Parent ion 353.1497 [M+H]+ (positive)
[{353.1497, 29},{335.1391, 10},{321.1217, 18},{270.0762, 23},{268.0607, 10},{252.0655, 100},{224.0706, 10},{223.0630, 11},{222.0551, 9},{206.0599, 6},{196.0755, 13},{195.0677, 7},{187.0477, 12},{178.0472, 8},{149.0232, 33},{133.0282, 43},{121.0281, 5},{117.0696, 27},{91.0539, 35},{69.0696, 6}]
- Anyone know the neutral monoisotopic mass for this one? 352.1423
- What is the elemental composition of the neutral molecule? C20H20N2O4
- Which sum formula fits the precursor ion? C20H21N2O4+
- Top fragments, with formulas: 270.0762 C15H12NO4+, 252.0655 C15H10NO3+, 149.0232 C8H5O3+, 133.0282 C8H5O2+, 91.0539 C7H7+
- rdbe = 12
- Candidate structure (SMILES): O=C(O)c1cccc(C(=O)Nc2cccc(C(=O)N3CCCCC3)c2)c1
- Instrument: Orbitrap ID-X
- Collision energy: merged NCE 20/30/60
